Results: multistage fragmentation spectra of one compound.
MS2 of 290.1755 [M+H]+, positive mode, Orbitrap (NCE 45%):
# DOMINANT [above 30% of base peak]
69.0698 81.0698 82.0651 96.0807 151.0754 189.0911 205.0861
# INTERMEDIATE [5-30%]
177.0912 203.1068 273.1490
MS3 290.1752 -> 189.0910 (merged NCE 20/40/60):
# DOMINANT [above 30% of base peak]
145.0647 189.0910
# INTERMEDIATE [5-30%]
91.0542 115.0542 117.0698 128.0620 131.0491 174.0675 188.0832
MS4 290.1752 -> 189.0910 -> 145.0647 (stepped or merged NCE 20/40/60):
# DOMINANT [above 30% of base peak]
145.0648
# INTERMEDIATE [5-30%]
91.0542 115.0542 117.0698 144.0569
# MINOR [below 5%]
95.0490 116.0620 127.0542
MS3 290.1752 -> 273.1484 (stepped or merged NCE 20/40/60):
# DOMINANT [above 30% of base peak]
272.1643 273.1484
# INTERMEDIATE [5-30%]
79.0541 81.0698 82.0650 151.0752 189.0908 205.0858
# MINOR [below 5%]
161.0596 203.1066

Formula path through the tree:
C17H24NO3+ -(C5H11NO)-> C12H13O2+ -(C2H4O)-> C10H9O+
C17H24NO3+ -(H3N)-> C17H21O3+
formula	C17H23NO3
class	Benzenoids > Indanes > Indanones
smiles	COc1cc2c(cc1OC)C(=O)C(CC1CCNCC1)C2
